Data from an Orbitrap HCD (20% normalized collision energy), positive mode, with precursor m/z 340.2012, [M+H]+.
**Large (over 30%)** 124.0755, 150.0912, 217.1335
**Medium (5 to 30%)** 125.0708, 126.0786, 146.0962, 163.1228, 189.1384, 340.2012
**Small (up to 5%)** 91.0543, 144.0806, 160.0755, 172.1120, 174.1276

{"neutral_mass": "339.1947", "formula": "C20H25N3O2", "smiles": "CCC(Cc1ccccc1)=NNC(=O)C(C)Nc1ccccc1OC"}
